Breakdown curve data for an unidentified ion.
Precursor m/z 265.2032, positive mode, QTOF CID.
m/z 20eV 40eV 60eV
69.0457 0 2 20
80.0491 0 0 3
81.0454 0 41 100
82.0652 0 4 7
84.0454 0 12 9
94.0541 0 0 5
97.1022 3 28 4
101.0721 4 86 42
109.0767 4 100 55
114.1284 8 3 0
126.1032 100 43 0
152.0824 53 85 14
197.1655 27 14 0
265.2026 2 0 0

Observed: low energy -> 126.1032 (C6H12N3+) base peak; high energy -> 81.0454 (C4H5N2+) base peak.
ADDUCT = [M+H]+
FORMULA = C14H24N4O
SMILES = CC(Cn1cccn1)NC(=O)NC1CCCCC1C
